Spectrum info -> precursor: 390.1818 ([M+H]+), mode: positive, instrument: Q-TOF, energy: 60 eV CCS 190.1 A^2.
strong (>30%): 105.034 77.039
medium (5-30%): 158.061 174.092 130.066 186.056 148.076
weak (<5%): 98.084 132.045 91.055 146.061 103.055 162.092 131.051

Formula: C23H23N3O3
Fragments: 158.061 C10H8NO+, 105.034 C7H5O+, 77.039 C6H5+
Diagnostic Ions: 105.034 = benzoyl, 77.039 = phenyl
Smiles: O=C(Cn1ccc(=O)c2ccccc21)N1CCCN(C(=O)c2ccccc2)CC1
